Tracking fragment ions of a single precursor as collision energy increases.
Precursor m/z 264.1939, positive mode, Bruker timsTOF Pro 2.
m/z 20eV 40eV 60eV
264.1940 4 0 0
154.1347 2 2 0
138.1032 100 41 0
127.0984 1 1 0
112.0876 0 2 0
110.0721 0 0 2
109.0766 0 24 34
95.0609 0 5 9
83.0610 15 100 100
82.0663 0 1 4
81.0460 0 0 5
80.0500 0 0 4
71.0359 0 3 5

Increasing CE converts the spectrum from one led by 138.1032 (C7H12N3+) to one led by 83.0610 (C4H7N2+).
Q: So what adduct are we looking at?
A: [M+H]+
Q: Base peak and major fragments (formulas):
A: 138.1032 C7H12N3+, 109.0766 C6H9N2+, 83.0610 C4H7N2+
Q: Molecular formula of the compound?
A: C12H21N7
Q: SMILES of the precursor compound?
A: CCCCn1nnnc1CNCCn1cc(C)cn1
Q: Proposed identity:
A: [(1-butyl-1H-1,2,3,4-tetrazol-5-yl)methyl][2-(4-methyl-1H-pyrazol-1-yl)ethyl]amine
